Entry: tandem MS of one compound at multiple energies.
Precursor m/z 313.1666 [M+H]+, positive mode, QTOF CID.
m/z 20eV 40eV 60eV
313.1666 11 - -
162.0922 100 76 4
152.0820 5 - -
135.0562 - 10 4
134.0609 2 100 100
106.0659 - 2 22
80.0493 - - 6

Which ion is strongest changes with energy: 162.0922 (C10H12NO+) at the low end, 134.0609 (C8H8NO+) at the high end.
Question: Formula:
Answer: C17H20N4O2
Question: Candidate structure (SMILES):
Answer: c1cc(C2OCCCC2NC(=O)Nc2cncc(C)c2)ccn1
